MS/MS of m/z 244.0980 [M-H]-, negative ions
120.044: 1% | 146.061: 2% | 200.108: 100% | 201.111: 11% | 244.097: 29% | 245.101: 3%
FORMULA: C14H15NO3
FRAGMENTS: 200.108 C13H14NO-
NEUTRAL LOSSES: CO2 (carbon dioxide) to 200.108
SMILES: c1cc(C(=O)O)cc(C(=O)NC2CC=CCC2)c1
INSTRUMENT: Bruker timsTOF Pro 2
COLLISION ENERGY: stepped 20/40/60 eV
CCS: 177.8
